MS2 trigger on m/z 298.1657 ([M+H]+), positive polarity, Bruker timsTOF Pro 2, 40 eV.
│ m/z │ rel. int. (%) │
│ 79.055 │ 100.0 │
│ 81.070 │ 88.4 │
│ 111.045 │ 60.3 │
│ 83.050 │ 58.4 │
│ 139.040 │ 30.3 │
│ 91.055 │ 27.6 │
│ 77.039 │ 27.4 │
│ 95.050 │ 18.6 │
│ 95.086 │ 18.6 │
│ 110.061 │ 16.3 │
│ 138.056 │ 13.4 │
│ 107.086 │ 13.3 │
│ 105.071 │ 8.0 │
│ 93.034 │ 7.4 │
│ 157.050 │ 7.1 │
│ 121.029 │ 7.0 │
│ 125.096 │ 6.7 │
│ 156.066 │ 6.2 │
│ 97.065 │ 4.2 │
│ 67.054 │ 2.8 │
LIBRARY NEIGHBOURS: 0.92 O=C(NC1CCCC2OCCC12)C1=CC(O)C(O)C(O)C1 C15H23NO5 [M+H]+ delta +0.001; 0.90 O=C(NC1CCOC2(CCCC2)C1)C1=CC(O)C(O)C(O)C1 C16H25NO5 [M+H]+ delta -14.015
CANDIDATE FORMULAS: C15H23NO5 (+2.7 ppm), C8H20FN7O4 (+7.9 ppm), C10H21F2N5O3 (-9.5 ppm); 18 CHNOPSFCl formulas within 10 ppm
FORMULA: C15H23NO5
FRAGMENTS: 139.040 C7H7O3+, 111.045 C6H7O2+, 95.050 C6H7O+, 91.055 C7H7+, 83.050 C5H7O+, 81.070 C6H9+, 79.055 C6H7+, 77.039 C6H5+
GROUPS: amide, alcohol
SMILES: O1CCC(NC(=O)C2=CC(O)C(O)C(O)C2)CC12CCC2
